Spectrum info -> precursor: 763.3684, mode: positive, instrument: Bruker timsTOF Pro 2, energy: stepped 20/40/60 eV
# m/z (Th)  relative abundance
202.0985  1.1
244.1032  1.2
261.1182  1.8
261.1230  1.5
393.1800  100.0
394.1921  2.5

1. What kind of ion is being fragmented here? [2M+Na]+
2. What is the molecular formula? C21H26N2O4
3. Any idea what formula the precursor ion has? C42H52N4NaO8+
4. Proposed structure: CCNC(=O)COc1ccc(CNC2c3ccccc3CC2O)cc1OC
